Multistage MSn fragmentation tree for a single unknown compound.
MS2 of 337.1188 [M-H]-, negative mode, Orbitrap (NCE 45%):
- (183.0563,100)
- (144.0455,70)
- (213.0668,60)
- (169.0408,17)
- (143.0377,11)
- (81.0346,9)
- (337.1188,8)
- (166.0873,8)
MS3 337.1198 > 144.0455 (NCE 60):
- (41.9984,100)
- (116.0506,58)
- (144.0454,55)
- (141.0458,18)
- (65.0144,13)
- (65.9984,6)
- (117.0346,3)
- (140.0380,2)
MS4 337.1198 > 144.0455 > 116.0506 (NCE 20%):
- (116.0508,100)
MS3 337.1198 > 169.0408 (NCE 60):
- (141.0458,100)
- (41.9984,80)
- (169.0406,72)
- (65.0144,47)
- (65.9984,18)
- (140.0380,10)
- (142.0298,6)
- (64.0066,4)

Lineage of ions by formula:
C19H17N2O4- -(C10H11NO3)-> C9H6NO- -(CO)-> C8H6N-
C19H17N2O4- -(C9H12O3)-> C10H5N2O-
Question: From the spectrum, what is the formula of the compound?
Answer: C19H18N2O4
Question: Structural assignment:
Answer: N1(C(=O)c2c[nH]c(=O)c3ccccc23)CCOCC1c1ccc(C)o1
